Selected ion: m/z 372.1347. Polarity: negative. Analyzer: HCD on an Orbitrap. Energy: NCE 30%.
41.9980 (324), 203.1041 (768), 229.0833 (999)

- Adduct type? [M+Cl]-
- Formulas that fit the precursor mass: C14H28NO6P (-0.4 ppm), C17H19N7O (+0.6 ppm), C17H27N3S2 (+2.0 ppm); 19 CHNOPSFCl formulas within 5 ppm
- what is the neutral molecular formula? C17H19N7O
- Fragment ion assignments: 229.0833 C10H9N6O-, 203.1041 C9H11N6-, 41.9980 CNO-
- Inferred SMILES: Cc1ccc(NC(=O)NCCNc2ccc(-n3cccn3)nn2)cc1
